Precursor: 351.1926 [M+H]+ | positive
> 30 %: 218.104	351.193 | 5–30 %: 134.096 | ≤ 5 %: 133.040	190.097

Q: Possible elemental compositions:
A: C19H22N6O (-0.5 ppm), C11H24ClFN10 (-1.4 ppm), C18H26N2O5 (+3.3 ppm), C18H26F4O2 (-4.5 ppm), C8H25ClF2N10O (-4.6 ppm); 21 CHNOPSFCl formulas within 5 ppm
Q: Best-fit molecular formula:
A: C19H22N6O
Q: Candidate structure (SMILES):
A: CC(CNC(=O)c1cnc2c(c1)nnn2C)N1CCc2ccccc2C1
Q: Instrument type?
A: Orbitrap ID-X
Q: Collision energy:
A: NCE 15
